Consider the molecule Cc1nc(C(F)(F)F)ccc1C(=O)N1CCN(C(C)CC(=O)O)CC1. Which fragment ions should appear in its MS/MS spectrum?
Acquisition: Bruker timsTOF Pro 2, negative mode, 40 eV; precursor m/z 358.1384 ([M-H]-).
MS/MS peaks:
M/Z | Intensity | Annotation
160.038 | 100 | C7H5F3N-
189.065 | 10 | C8H8F3N2-
201.065 | 8 | C9H8F3N2-
202.099 | 7 | 
214.036 | 4 | C9H5F3N2O-
215.044 | 17 | C9H6F3N2O-
217.059 | 3 | 
241.059 | 3 | C11H8F3N2O-
244.107 | 3 | C11H13F3N3-
252.096 | 10 | C12H12F2N3O-
270.087 | 14 | C12H11F3N3O-
272.102 | 18 | C12H13F3N3O-
